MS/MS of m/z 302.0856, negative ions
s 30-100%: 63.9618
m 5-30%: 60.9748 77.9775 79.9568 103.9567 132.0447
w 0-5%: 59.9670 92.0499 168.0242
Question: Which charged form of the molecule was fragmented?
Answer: [M-H]-
Question: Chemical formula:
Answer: C16H17NO3S
Question: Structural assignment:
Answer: Cc1ccc(CS(=O)(=O)CC(=O)Nc2ccccc2)cc1
Question: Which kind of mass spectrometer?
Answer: Orbitrap ID-X
Question: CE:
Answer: 60% (normalized)
